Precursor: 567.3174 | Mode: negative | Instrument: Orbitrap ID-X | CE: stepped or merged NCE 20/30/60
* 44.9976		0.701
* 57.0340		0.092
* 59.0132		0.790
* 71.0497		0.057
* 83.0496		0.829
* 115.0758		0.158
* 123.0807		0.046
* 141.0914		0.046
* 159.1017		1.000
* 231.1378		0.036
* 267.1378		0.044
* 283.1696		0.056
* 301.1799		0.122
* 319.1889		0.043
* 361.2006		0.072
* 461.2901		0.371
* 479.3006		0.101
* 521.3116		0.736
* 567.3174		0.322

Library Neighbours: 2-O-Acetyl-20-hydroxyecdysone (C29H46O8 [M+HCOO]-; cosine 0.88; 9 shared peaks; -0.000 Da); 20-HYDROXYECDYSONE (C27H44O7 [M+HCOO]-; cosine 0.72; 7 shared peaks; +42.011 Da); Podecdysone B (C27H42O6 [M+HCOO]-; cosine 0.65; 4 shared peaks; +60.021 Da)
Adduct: [M+HCOO]-
Neutral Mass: 522.3193
Formula: C29H46O8
Fragments: 159.1017 C8H15O3-, 83.0496 C5H7O-, 59.0132 C2H3O2-
Diagnostic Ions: 59.0132 = acetate or sugar cross-ring ion
Class: Steroids and steroid derivatives
Smiles: CC(=O)OC1CC2C(=O)C=C3C(CCC4(C)C(C(C)(O)C(O)CCC(C)(C)O)CCC34O)C2(C)CC1O
Name: 3-O-Acetyl-20-hydroxyecdysone
Main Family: Asteraceae
